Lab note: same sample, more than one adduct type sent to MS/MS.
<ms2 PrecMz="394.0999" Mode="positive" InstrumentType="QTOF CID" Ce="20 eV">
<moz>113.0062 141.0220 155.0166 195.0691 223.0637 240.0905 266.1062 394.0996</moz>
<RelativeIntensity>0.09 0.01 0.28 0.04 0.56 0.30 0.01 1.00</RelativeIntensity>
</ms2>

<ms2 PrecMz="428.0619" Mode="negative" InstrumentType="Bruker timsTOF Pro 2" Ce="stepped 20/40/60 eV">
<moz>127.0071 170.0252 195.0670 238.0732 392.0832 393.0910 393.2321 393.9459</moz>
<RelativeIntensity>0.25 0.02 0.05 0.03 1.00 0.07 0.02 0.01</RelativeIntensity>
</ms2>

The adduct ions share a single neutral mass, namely 393.0926 from 394.0999 as [M+H]+, 393.0925 from 428.0619 as [M+Cl]-.
Determine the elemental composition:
C18H20ClN3O3S
Q: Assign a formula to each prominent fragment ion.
from the [M+Cl]- precursor, 393.0910 C18H20ClN3O3S-; 392.0832 C18H19ClN3O3S-; 238.0732 C11H13ClN3O-; 127.0071 C5H4ClN2-
Resolved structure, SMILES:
O=C(O)CC(NC(=O)C1CCN(c2ccc(Cl)cn2)CC1)c1cccs1
